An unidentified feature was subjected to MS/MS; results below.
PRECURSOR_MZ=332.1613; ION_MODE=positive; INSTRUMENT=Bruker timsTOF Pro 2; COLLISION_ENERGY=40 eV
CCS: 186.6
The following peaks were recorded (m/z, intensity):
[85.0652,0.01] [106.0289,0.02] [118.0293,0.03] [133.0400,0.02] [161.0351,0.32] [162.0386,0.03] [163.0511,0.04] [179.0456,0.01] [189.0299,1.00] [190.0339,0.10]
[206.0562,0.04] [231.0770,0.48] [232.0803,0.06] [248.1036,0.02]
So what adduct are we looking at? [M+H]+. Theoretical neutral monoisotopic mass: 331.1532. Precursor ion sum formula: C17H22N3O4+. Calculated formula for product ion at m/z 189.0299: C9H5N2O3+. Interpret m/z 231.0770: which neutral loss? C5H11NO. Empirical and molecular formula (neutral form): C17H21N3O4. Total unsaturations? 9. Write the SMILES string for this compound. CC(C)n1c(=O)[nH]c2cc(C(=O)NCC3CCCO3)ccc2c1=O.
